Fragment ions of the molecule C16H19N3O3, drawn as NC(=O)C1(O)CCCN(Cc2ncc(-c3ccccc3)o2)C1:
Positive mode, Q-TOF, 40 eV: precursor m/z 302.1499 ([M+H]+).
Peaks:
abundant, above 30% of base peak | 157.098 [C7H13N2O2+]; 139.087 [C7H11N2O+]; 103.055
less abundant, 5-30% | 158.061 [C10H8NO+]; 112.076 [C6H10NO+]; 110.061 [C6H8NO+]; 82.066 [C5H8N+]
low abundance, below 5% | 105.034; 77.039 [C6H5+]
